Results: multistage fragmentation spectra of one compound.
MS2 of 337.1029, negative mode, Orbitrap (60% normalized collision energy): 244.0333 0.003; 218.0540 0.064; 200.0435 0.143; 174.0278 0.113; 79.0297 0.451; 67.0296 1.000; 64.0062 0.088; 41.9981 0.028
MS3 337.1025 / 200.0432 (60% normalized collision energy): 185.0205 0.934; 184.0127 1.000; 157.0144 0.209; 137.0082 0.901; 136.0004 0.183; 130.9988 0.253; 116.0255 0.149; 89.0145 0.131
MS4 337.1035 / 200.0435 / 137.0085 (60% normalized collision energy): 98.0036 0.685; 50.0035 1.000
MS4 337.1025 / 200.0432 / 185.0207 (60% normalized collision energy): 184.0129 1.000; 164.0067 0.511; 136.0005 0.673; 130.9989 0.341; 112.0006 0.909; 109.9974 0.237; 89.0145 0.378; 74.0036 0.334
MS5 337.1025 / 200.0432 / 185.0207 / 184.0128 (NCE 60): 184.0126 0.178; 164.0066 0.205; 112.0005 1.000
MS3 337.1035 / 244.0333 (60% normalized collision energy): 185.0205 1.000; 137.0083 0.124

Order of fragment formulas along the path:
C14H12F3N6O-, minus C6H7N3O gives C8H5F3N3-, minus CH3 gives C7H2F3N3-, minus H gives C7HF3N3-
Question: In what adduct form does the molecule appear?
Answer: [M-H]-
Question: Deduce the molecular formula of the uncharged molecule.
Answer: C14H13F3N6O
Question: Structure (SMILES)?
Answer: Cn1nc(C(F)(F)F)c2cc(C(=O)NCCn3cccn3)cnc21
